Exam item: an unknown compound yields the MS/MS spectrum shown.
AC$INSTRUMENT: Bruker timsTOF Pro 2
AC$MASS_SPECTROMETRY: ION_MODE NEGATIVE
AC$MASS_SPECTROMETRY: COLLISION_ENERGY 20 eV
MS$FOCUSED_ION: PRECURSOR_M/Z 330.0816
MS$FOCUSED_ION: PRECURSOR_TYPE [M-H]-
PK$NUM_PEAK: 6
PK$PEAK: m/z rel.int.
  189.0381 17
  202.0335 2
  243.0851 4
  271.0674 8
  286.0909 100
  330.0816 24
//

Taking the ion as [M-H]-, the neutral mass is 330.0816 + 1.0073 = 331.0889 Da.
Candidates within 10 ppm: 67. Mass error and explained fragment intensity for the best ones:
C9H19ClFN5O3S +2.3 ppm, 100%
C8H19FN5O4PS +2.8 ppm, 100%
C11H16F3NO7 +3.0 ppm, 100%
C17H17NO4S +3.2 ppm, 100%
Tie-break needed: C17H17NO4S = C11H16F3NO7 on fragment coverage. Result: C17H17NO4S (+3.2 ppm, RDBE 10).
Taking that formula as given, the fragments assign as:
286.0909 C16H16NO2S-, loss of carbon dioxide (CO2)
271.0674 C15H13NO2S-, loss of C2H3O2
189.0381 C11H9OS-, loss of C6H7NO3
Annotation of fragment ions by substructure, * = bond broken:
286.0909 *C1(C(=O)NCc2ccc(-c3ccc(OC)cc3)s2)CC1
271.0674 *Oc1ccc(-c2ccc(CNC(=O)C3(*)CC3)s2)cc1
189.0381 *c1ccc(-c2ccc(OC)cc2)s1
The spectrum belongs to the C17H17NO4S compound COc1ccc(-c2ccc(CNC(=O)C3(C(=O)O)CC3)s2)cc1.
